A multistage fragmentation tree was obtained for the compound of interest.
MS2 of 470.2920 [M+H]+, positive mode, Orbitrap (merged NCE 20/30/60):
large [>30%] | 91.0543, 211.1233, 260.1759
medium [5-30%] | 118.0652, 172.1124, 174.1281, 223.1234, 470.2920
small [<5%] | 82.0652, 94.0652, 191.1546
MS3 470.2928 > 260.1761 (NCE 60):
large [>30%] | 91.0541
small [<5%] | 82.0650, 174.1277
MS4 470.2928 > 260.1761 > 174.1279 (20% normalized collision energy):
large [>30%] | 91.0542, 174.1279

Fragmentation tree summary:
C29H36N5O+ -(C14H14N2)-> C15H22N3O+ -(C3H6N2O)-> C12H16N+
1. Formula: C29H35N5O
2. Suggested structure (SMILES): Cc1ccc(-n2cc(C3=CCN(CC(=O)NC4CCN(Cc5ccccc5)CC4)CC3)cn2)cc1
3. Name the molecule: N-(1-BENZYLPIPERIDIN-4-YL)-2-{4-[1-(4-METHYLPHENYL)-1H-PYRAZOL-4-YL]-1,2,3,6-TETRAHYDROPYRIDIN-1-YL}ACETAMIDE
